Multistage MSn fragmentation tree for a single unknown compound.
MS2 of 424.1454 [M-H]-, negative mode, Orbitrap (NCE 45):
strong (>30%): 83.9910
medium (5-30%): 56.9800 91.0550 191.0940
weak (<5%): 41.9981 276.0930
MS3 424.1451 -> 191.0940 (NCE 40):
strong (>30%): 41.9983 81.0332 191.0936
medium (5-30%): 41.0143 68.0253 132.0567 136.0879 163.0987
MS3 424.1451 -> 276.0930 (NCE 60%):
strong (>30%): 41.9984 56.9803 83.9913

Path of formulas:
C21H22N5O3S- -(C12H11NO2S)-> C9H11N4O-
C21H22N5O3S- -(C9H8O2)-> C12H14N5OS-
Formula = C21H23N5O3S
Name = 4-{[1-(2-phenylethyl)-1H-1,2,3-triazol-4-yl]methyl}-1-(1,3-thiazole-5-carbonyl)piperidine-4-carboxylic acid
Smiles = O=C(c1cncs1)N1CCC(Cc2cn(CCc3ccccc3)nn2)(C(=O)O)CC1
